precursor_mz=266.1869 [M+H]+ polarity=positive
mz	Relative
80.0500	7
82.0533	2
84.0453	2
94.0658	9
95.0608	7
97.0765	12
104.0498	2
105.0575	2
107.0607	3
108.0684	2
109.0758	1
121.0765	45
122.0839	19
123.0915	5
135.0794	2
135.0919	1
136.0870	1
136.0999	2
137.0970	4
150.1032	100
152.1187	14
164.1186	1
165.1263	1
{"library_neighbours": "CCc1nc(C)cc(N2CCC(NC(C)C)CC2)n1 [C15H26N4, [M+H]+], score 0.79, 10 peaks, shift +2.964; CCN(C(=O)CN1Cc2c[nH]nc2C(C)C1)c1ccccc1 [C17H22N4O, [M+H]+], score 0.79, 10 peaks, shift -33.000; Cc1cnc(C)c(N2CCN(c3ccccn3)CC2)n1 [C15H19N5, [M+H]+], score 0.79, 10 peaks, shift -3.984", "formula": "C14H23N3O2", "smiles": "CCc1nc(C)cc(N(C)CC2(O)CCOCC2)n1", "instrument": "Bruker timsTOF Pro 2", "collision_energy": "60 eV", "ccs": "165.1"}
